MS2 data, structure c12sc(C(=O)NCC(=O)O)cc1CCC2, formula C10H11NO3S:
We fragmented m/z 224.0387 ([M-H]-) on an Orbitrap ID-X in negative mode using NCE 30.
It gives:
mz 100.004; intensity 3.0; annotation C3H2NO3- / mz 109.012; intensity 6.0; annotation C6H5S-
mz 121.012; intensity 71.4; annotation C7H5S- / mz 123.027; intensity 100.0; annotation C7H7S-
mz 153.038; intensity 5.2; annotation C8H9OS- / mz 167.017; intensity 2.2
mz 180.049; intensity 11.0; annotation C9H10NOS- / mz 224.038; intensity 9.8; annotation C10H10NO3S-
